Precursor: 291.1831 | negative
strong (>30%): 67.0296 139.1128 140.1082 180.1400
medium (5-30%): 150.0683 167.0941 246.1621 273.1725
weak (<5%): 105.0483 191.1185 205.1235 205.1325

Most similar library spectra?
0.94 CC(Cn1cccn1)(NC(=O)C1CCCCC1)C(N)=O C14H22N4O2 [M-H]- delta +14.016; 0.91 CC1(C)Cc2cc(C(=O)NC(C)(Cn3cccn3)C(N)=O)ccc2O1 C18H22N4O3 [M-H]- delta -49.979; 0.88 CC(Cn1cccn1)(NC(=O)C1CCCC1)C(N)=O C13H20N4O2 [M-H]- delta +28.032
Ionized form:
[M-H]-
What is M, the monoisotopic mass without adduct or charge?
292.1899
Identify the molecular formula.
C15H24N4O2
What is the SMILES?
CC(Cn1cccn1)(NC(=O)C1CCCCCC1)C(N)=O
Which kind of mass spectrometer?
Bruker timsTOF Pro 2
Energy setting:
40 eV
Collision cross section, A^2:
170.5
